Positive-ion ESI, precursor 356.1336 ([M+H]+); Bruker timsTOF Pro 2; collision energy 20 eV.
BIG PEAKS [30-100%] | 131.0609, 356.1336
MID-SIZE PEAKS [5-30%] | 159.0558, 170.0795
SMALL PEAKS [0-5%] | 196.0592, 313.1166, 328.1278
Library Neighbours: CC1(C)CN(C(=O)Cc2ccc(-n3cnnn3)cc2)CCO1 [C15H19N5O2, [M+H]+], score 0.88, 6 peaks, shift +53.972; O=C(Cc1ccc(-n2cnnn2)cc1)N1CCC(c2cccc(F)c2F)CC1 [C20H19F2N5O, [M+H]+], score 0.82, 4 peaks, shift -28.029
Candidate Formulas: C18H18FN5S (-1.0 ppm), C15H16F3N5O2 (+2.0 ppm), C14H27Cl2N3OS (+3.2 ppm), C20H21NO3S (+5.9 ppm), C8H21F3N5O5P (+8.7 ppm); 74 CHNOPSFCl formulas within 10 ppm
Formula: C15H16F3N5O2
Fragments: 170.0795 C6H11F3NO+
Rdbe: 9
Groups: amide, benzene ring, morpholine, trifluoromethyl
Name: rac-1-[(2R,3R)-3-methyl-2-(trifluoromethyl)morpholin-4-yl]-2-[4-(1H-1,2,3,4-tetrazol-1-yl)phenyl]ethan-1-one
Smiles: c1(-n2cnnn2)ccc(CC(=O)N2CCOC(C(F)(F)F)C2C)cc1
